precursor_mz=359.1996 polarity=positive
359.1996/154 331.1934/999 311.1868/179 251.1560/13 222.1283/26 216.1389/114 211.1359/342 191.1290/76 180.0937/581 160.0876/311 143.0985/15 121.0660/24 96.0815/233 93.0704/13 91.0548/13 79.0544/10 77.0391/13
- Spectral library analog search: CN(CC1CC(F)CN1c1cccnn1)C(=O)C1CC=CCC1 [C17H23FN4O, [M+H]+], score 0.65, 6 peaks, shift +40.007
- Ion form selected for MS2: [M+H]+
- MolecularFormula: C18H23FN6O
- Interpreted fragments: 331.1934 C18H24FN4O+; 311.1868 C18H23N4O+; 211.1359 C10H16FN4+; 180.0937 C9H11FN3+; 96.0815 C6H10N+
- how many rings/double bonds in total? 10
- Proposed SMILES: C#CCCC1(CCC(=O)N(C)CC2CC(F)CN2c2ccncn2)N=N1
- Instrument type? Bruker timsTOF Pro 2
- Energy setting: 20 eV
- Collision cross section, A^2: 184.5
